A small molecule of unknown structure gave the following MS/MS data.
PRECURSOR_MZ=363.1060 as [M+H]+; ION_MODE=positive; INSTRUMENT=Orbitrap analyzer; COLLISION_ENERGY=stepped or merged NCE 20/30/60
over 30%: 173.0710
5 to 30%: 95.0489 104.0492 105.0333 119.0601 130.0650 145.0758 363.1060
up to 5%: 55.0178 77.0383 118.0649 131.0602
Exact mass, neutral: 362.0991. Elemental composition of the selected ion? C17H14F3N4O2+. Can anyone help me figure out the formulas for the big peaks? 173.0710 C10H9N2O+; 145.0758 C9H9N2+; 119.0601 C7H7N2+. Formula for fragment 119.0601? C7H7N2+. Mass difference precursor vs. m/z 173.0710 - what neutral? C7H5F3N2O. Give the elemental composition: C17H13F3N4O2. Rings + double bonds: 12. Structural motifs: amide, benzene ring, pyridine, trifluoromethyl. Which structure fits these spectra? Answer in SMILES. O=C(NCCc1nnc(-c2ccccc2)o1)c1ccnc(C(F)(F)F)c1.
